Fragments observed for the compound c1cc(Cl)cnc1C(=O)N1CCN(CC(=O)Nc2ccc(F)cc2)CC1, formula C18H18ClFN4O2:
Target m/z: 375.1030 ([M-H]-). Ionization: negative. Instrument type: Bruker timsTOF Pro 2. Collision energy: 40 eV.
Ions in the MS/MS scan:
110.041	999
193.078	393
82.030	188
155.002	175
136.056	162
181.018	119
219.093	95
136.021	76
134.043	61
194.997	36
167.064	35
238.076	32
375.103	26
306.044	24
207.092	24
90.035	23
